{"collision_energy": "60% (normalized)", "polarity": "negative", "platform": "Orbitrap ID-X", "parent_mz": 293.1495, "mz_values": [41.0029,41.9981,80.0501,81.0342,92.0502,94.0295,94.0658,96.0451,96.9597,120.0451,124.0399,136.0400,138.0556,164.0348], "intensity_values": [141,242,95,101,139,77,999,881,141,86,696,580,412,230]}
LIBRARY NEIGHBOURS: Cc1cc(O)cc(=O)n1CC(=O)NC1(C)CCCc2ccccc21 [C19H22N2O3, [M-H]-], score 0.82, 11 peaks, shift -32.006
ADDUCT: [M-H]-
NEUTRAL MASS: 294.1580
CANDIDATE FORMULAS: C10H23ClN6O2 (-1.1 ppm), C15H25ClF2O (+2.0 ppm), C14H25F2O2P (+2.6 ppm), C15H22N2O4 (-4.0 ppm); 9 CHNOPSFCl formulas within 5 ppm
FORMULA: C15H22N2O4
FRAGMENTS: 138.0556 C7H8NO2-; 136.0400 C7H6NO2-; 124.0399 C6H6NO2-; 96.0451 C5H6NO-; 94.0658 C6H8N-
DIAGNOSTIC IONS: 41.9981 = cyanate
SMILES: CCC1(NC(=O)Cn2c(C)cc(O)cc2=O)CCOCC1
